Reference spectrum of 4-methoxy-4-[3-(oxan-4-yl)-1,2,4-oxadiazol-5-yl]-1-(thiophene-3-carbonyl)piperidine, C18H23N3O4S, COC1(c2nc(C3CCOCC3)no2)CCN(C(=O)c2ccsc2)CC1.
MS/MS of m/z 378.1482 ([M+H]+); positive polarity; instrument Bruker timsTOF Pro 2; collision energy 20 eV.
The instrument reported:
strong (>30%): 378.1486 346.1224 110.9903
medium (5-30%): 224.0748
weak (<5%): 348.1218 236.1399 220.0437 192.0484 127.0871
CCS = 178.1
